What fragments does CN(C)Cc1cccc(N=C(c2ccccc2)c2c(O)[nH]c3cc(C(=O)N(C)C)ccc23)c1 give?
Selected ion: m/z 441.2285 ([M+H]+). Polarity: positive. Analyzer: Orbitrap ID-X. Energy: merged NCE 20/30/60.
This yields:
pk 72.044 100 <C3H6NO+>
pk 194.097 2 <C14H12N+>
pk 247.087 2 <C16H11N2O+>
pk 295.124 4 <C21H15N2+>
pk 323.120 5 <C22H15N2O+>
pk 324.126 3 <C22H16N2O+>
pk 351.115 4 <C23H15N2O2+>
pk 396.172 19 <C25H22N3O2+>
pk 441.231 10 <C27H29N4O2+>
